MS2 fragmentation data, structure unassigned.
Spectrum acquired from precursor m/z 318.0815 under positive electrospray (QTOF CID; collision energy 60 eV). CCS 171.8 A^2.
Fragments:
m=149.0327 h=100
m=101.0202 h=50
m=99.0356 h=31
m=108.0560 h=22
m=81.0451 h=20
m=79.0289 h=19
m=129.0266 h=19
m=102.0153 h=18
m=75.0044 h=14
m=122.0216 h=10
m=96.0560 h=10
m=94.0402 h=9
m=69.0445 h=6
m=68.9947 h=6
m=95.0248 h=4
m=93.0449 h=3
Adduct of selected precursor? [M+H]+. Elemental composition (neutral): C11H10F3N5O3. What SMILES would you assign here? O=C(O)Cn1cc(NC(=O)Cn2ccc(C(F)(F)F)n2)cn1. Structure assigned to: 2-(4-{2-[3-(trifluoromethyl)-1H-pyrazol-1-yl]acetamido}-1H-pyrazol-1-yl)acetic acid.
